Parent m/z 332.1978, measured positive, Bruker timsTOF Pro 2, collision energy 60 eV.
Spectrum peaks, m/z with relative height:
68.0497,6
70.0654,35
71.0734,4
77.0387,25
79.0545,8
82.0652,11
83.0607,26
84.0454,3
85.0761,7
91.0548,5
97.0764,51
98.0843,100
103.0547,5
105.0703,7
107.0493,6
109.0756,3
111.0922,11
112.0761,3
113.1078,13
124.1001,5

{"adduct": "[M+H]+", "fragments": "98.0843 C5H10N2+; 97.0764 C5H9N2+; 70.0654 C4H8N+", "diagnostic_ions": "77.0387 = phenyl", "formula": "C18H25N3O3", "smiles": "Cc1cc(CN2CCN(CC(O)COc3ccccc3)CC2)no1"}
